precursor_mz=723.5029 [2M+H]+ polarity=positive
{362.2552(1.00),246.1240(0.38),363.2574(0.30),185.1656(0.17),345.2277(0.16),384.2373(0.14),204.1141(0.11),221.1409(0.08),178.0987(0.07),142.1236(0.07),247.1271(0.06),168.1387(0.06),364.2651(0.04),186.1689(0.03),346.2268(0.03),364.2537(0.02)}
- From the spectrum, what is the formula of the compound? C19H31N5O2
- Rings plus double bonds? 7
- Give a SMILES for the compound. CC(CC(=O)N1CCCCCC1)NC1CCC(=O)NC1c1cnn(C)c1
- Compound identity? (5R,6S)-5-{[4-(azepan-1-yl)-4-oxobutan-2-yl]amino}-6-(1-methyl-1H-pyrazol-4-yl)piperidin-2-one
- Which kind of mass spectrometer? Bruker timsTOF Pro 2
- CE: 20/40/60 eV combined
- CCS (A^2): 275.6
